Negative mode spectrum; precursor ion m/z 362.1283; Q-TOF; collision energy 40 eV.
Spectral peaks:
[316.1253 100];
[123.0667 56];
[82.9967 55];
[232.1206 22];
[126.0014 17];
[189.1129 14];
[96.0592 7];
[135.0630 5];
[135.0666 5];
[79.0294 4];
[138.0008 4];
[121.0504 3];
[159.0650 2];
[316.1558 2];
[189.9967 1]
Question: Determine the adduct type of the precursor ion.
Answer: [M+HCOO]-
Question: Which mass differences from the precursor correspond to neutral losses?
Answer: CH2O2 (formic acid from the adduct) to 316.1253
Question: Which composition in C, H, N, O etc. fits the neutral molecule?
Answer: C15H19N5OS
Question: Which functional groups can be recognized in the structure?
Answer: amide, aniline nitrogen, pyrrolidine, thiophene, pyrimidine
Question: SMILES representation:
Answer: CNc1cc(N2CCCC2CNC(=O)c2ccsc2)ncn1
